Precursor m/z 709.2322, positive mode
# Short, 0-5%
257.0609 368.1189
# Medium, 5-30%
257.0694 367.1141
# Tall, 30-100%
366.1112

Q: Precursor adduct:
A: [2M+Na]+
Q: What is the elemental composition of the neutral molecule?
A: C19H18FNO4
Q: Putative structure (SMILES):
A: O=C(O)C1CCN(C(=O)c2ccccc2OCc2ccc(F)cc2)C1
Q: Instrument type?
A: Bruker timsTOF Pro 2
Q: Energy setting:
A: stepped 20/40/60 eV
Q: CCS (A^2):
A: 241.8
